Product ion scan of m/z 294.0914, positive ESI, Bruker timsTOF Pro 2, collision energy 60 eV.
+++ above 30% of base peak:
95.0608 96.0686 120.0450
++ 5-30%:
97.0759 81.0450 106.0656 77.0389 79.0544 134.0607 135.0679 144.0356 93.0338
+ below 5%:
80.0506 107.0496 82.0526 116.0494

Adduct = [M+H]+
Neutral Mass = 293.0834
Precursor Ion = C13H16N3O3S+
Fragments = 120.0450 C7H6NO+, 97.0759 C5H9N2+, 96.0686 C5H8N2+, 95.0608 C5H7N2+, 81.0450 C4H5N2+
Diagnostic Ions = 77.0389 = phenyl
Formula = C13H15N3O3S
Rdbe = 8
Groups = aniline nitrogen, sulfonamide, benzene ring, pyrazole
Name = 4-[(1,3-dimethyl-1H-pyrazol-4-yl)sulfonyl]-3,4-dihydro-2H-1,4-benzoxazine
Smiles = c1cccc2c1OCCN2S(=O)(=O)c1cn(C)nc1C
